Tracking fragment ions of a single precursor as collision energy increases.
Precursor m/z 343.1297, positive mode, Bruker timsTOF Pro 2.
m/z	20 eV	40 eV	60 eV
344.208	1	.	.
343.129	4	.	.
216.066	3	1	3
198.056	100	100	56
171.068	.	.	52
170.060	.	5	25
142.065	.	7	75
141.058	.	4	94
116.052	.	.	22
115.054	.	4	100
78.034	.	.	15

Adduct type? [M+H]+
So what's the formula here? C18H18N2O5
Annotated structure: O=C(O)CC1COCCN1C(=O)c1ccc(Oc2cccnc2)cc1
Name: 2-{4-[4-(pyridin-3-yloxy)benzoyl]morpholin-3-yl}acetic acid
